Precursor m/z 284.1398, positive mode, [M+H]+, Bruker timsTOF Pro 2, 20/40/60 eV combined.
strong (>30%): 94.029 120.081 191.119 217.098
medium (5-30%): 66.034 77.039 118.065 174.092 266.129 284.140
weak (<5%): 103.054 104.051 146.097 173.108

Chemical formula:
C16H17N3O2
Structure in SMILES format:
CC1CC(NC(=O)c2ccc[nH]2)C(=O)N1c1ccccc1
